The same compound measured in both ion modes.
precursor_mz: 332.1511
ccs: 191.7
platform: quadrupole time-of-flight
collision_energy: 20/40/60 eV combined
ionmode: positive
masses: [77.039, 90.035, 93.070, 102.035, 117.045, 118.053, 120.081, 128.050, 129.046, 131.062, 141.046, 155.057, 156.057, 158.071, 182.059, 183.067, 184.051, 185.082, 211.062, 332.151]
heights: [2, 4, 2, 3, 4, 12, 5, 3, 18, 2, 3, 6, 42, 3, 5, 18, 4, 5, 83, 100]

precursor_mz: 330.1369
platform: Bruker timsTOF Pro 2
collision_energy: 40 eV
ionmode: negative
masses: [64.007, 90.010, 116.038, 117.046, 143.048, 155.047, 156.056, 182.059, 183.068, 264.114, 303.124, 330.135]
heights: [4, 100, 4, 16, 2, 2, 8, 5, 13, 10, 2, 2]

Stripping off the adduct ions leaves 331.1438 from 332.1511 as [M+H]+, 331.1442 from 330.1369 as [M-H]-.
Candidate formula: C19H17N5O. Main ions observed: from the [M-H]- precursor, 183.068 C10H7N4-; 156.056 C9H6N3-; 90.010 C4N3-; 64.007 C3N2-. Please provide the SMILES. CCc1ccc(NC(=O)c2ccc(-n3ncc(C#N)c3N)cc2)cc1.
